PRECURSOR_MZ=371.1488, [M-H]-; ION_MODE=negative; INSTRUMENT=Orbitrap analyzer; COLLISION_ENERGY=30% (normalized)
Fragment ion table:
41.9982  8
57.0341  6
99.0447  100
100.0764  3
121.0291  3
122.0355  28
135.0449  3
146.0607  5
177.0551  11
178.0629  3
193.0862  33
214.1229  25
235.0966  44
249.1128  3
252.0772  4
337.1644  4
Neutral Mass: 372.1573
Precursor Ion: C21H23O6-
Fragments: 249.1128 C14H17O4-; 235.0966 C13H15O4-; 193.0862 C11H13O3-; 177.0551 C10H9O3-; 99.0447 C5H7O2-; 57.0341 C3H5O-
Formula: C21H24O6
Rdbe: 10
Class: Phenylpropanoids and polyketides > Diarylheptanoids > Linear diarylheptanoids
Np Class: Shikimates and Phenylpropanoids / Diarylheptanoids
Groups: ketone; phenol; methoxy; benzene ring
Name: Tetrahydrocurcumin
Smiles: COc1cc(CCC(=O)CC(=O)CCc2ccc(O)c(OC)c2)ccc1O
